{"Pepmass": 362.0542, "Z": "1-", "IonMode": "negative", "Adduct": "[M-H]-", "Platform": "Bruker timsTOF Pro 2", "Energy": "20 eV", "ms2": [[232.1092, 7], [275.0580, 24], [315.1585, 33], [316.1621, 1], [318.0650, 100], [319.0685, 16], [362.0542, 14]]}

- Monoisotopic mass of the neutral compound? 363.0622
- Candidate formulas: C23H7F2N3 (+1.9 ppm), C16H14ClN3O5 (-2.0 ppm), C16H10N7O2P (-5.2 ppm); 123 CHNOPSFCl formulas within 10 ppm
- Provide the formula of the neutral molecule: C16H14ClN3O5
- Neutral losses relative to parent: CO2 (carbon dioxide) to 318.0650
- Putative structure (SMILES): O=C(O)c1ccc(CNC(=O)c2cc(N3CCNC3=O)ccc2Cl)o1
